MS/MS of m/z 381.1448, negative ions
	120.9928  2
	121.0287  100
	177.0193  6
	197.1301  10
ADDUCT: [M-H]-
FORMULA: C21H22N2O5
FRAGMENTS: 121.0287 C7H5O2-
SMILES: c1cccc(OC)c1N1CC(C(=O)N2CCOc3cc(O)ccc3C2)CC1=O
INSTRUMENT: Bruker timsTOF Pro 2
COLLISION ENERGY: 40 eV
CCS: 199.8
